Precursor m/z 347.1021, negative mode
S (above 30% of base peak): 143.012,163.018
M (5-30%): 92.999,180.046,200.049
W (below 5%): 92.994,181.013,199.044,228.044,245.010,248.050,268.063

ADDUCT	[M-H]-
FORMULA	C15H16F4N2O3
FRAGMENTS	228.044 C11H6F4N-; 163.018 C7H3F4-; 143.012 C7H2F3-
GROUPS	amide, alcohol, benzene ring, piperidine, trifluoromethyl, aryl fluoride
SMILES	NC(=O)CC1(O)CCCN(C(=O)c2cc(F)cc(C(F)(F)F)c2)C1
INSTRUMENT	Bruker timsTOF Pro 2
COLLISION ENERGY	60 eV
CCS	172.2
